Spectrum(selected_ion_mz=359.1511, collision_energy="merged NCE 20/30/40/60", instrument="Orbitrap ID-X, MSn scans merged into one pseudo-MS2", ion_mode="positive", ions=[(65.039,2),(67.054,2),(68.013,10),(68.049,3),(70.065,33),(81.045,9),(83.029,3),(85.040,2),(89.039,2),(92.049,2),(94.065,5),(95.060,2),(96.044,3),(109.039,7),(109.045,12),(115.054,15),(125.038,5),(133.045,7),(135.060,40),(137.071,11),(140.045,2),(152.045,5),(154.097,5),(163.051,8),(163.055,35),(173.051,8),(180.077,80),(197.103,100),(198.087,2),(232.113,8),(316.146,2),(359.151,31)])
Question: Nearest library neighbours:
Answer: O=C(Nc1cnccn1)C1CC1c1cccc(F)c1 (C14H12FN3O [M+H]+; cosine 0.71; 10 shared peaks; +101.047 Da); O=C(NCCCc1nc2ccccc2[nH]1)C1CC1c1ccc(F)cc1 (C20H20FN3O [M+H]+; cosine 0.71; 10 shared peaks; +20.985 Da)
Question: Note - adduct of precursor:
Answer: [M+H]+
Question: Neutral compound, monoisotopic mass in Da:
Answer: 358.1441
Question: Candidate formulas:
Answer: C14H24F2O8 (-0.3 ppm), C18H19FN4O3 (-0.8 ppm), C20H23ClN2O2 (-2.7 ppm); 40 CHNOPSFCl formulas within 5 ppm
Question: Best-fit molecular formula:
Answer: C18H19FN4O3
Question: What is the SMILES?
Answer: O=C(CC=Cc1ccccc1F)NC1CCN(c2cc(=O)[nH]c(=O)[nH]2)C1
